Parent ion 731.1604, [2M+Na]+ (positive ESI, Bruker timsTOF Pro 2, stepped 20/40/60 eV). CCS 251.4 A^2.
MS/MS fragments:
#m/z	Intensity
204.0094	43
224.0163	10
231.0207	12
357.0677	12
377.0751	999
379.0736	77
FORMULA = C16H16F2N2O3S
SMILES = O=C(CCNC(=O)c1ccsc1)NCc1ccccc1OC(F)F
